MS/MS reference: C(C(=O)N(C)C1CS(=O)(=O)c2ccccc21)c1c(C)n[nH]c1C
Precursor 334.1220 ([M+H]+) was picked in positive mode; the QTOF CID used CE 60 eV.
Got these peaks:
>30% at m/z 109.0765 [C6H9N2+].
5-30% at m/z 68.0504 [C4H6N+]; 77.0390 [C6H5+]; 103.0549 [C8H7+].
Collision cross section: 181.3
